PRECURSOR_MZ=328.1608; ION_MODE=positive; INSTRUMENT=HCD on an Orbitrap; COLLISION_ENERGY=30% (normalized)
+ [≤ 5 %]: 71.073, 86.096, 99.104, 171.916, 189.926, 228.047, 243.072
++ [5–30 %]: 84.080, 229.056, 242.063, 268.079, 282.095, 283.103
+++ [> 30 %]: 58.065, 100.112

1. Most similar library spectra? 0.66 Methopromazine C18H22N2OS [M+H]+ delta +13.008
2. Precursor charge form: [M]+
3. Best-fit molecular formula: C19H24N2OS
4. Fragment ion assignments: 283.103 C17H17NOS+, 282.095 C17H16NOS+, 268.079 C16H14NOS+, 242.063 C14H12NOS+, 229.056 C13H11NOS+, 100.112 C6H14N+, 84.080 C5H10N+, 58.065 C3H8N+
5. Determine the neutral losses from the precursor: C2H7N (dimethylamine or ethylamine) to 283.103
6. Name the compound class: Phenothiazines
7. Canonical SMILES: COc1ccc2c(c1)N(CC(C)CN(C)C)c1ccccc1S2
8. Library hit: Levomepromazine
